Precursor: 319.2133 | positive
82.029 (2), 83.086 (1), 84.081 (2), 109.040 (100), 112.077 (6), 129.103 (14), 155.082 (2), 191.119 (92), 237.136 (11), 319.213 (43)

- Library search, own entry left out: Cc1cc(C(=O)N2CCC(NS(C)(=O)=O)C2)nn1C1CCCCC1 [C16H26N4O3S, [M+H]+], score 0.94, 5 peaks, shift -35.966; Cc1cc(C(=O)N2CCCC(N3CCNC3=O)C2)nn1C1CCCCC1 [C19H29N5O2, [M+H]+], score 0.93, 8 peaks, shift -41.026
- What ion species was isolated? [M+H]+
- Neutral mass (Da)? 318.2056
- Formula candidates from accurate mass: C17H26N4O2 (+1.4 ppm), C14H27FN4O3 (-2.2 ppm), C13H22N10 (+9.8 ppm); 15 CHNOPSFCl formulas within 10 ppm
- Which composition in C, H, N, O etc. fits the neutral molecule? C17H26N4O2
- Annotated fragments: 191.119 C11H15N2O+, 129.103 C6H13N2O+, 109.040 C5H5N2O+
- 2D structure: Cc1c(C(=O)N2CC(C)C(C(N)=O)C2)cnn1C1CCCCC1
- Instrument: Bruker timsTOF Pro 2
- CE: stepped 20/40/60 eV
- CCS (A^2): 181.8
